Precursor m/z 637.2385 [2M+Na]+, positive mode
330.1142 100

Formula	C16H21NO3S
Instrument	Bruker timsTOF Pro 2
Collision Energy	20 eV
Ccs	243.4
